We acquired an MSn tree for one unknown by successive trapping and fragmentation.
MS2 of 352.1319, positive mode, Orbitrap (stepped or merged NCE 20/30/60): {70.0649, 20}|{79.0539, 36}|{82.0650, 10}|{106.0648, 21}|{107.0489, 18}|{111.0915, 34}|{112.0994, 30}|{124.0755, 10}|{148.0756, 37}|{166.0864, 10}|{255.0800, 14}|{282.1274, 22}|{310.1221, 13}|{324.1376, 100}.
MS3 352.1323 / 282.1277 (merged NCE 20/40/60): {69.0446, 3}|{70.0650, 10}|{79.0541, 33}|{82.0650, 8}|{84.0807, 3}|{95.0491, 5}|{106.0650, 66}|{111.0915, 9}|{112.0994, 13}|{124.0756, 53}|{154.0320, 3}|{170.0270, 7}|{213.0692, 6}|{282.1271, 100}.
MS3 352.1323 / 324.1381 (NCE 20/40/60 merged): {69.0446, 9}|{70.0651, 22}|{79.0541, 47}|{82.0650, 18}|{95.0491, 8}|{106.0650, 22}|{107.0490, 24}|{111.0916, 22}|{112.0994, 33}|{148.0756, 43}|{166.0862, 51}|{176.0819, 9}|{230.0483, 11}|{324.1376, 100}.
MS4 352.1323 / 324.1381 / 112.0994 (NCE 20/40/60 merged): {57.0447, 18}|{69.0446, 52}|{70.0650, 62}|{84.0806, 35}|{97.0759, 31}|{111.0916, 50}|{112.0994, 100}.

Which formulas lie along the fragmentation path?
C16H22N3O4S+, minus C3H2O2 gives C13H20N3O2S+
C16H22N3O4S+, minus CO gives C15H22N3O3S+, minus C9H10NO3S gives C6H12N2+
PRECURSOR_TYPE:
[M+H]+
Which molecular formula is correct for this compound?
C16H21N3O4S
Any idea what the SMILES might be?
CC(=O)Nc1cc(S(=O)(=O)N2CCN(C3CC3)C(=O)C2)ccc1C
